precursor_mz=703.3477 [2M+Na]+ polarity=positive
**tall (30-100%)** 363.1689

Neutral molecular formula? C20H24N2O3
MS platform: Bruker timsTOF Pro 2
Collision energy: stepped 20/40/60 eV
Collision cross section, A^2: 269.3
